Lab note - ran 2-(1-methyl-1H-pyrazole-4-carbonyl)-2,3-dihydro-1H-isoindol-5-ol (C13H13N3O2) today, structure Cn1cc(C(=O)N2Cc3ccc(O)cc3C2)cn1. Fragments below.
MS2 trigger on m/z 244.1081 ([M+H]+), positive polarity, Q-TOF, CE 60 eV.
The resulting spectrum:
S [30-100%]: [109.040]
M [5-30%]: [133.052 / 117.058 / 116.050 / 107.050 / 94.042 / 82.029 / 79.054 / 77.039]
W [0-5%]: [91.055 / 89.039 / 81.045]
